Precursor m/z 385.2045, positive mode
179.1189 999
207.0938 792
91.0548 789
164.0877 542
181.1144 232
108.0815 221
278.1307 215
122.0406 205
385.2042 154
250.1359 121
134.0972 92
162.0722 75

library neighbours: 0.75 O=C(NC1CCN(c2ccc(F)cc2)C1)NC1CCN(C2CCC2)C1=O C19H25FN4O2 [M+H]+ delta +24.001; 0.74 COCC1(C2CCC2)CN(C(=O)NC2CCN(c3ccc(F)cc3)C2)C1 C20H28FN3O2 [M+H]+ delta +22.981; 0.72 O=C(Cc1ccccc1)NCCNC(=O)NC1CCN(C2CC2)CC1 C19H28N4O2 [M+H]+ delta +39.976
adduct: [M+H]+
formula: C21H25FN4O2
fragments: 278.1307 C14H17FN3O2+; 250.1359 C13H17FN3O+; 207.0938 C11H12FN2O+; 181.1144 C10H14FN2+; 164.0877 C10H11FN+; 162.0722 C10H9FN+; 122.0406 C7H5FN+; 91.0548 C7H7+
smiles: CC(NC(=O)NC1CCN(c2ccccc2F)C1)C(=O)NCc1ccccc1
instrument: Bruker timsTOF Pro 2
collision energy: stepped 20/40/60 eV
